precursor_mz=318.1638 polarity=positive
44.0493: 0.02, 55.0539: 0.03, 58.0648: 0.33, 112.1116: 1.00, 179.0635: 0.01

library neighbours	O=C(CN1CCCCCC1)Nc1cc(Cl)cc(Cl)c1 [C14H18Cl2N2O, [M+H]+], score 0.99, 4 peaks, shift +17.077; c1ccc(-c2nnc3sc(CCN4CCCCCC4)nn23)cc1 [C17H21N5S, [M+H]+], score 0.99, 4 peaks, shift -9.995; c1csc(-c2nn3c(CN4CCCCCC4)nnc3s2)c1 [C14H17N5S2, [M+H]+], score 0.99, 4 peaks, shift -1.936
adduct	[M+H]+
candidate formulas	C9H25ClFN7S (+0.2 ppm), C17H23N3OS (+1.1 ppm), C13H26ClF2NO3 (-1.3 ppm); 15 CHNOPSFCl formulas within 5 ppm
formula	C17H23N3OS
precursor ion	C17H24N3OS+
smiles	Cc1cc(C)c2nc(NC(=O)CN3CCCCCC3)sc2c1
instrument	Orbitrap ID-X
collision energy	60% (normalized)
